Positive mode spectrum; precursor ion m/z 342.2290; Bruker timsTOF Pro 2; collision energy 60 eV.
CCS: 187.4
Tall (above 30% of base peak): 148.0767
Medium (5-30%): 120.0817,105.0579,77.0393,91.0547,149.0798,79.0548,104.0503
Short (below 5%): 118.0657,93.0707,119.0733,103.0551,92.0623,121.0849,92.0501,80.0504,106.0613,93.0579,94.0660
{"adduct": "[M+H]+", "formula": "C19H27N5O", "smiles": "CC(C)n1cnnc1C1CCCN(C(=O)c2ccc(N(C)C)cc2)C1"}
